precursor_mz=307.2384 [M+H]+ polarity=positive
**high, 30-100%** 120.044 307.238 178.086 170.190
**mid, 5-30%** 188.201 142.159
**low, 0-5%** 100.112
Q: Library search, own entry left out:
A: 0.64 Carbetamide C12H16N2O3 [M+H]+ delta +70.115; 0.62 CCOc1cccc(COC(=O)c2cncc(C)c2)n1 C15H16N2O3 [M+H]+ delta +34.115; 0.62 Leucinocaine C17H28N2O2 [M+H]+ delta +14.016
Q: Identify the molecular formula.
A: C18H30N2O2
Q: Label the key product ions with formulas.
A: 188.201 C11H26NO+, 178.086 C10H12NO2+, 170.190 C11H24N+, 142.159 C9H20N+, 120.044 C7H6NO+
Q: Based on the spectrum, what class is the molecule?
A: Benzoic acids and derivatives
Q: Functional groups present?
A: ester, tertiary amine, aniline nitrogen, benzene ring
Q: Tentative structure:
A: CCCCN(CCCC)CCCOC(=O)c1ccc(N)cc1
Q: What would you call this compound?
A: butacaine
Q: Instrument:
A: Orbitrap ID-X
Q: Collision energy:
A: 20% (normalized)
